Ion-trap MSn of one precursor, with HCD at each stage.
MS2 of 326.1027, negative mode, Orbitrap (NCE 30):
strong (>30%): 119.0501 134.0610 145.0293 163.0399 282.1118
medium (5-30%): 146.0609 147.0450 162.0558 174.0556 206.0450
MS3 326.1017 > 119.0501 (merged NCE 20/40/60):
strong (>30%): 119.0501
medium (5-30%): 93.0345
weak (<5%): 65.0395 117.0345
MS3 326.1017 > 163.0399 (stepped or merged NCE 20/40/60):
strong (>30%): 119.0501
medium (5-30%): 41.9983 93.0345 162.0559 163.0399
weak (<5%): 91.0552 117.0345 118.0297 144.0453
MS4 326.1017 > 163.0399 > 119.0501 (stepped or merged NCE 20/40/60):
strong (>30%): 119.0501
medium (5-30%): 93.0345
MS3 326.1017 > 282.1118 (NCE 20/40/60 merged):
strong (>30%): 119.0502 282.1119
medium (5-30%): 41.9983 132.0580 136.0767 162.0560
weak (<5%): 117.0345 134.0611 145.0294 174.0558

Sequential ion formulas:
C18H16NO5- -(C10H9NO4)-> C8H7O-
C18H16NO5- -(C9H9NO2)-> C9H7O3- -(CO2)-> C8H7O-
C18H16NO5- -(CO2)-> C17H16NO3-
1. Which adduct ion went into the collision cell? [M-H]-
2. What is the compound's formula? C18H17NO5
3. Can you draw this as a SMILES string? O=C(C=Cc1ccc(O)cc1)NC(Cc1ccc(O)cc1)C(=O)O
4. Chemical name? (2S)-3-(4-hydroxyphenyl)-2-[3-(4-hydroxyphenyl)prop-2-enamido]propanoic acid
5. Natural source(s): Theobroma cacao, Allium atroviolaceum
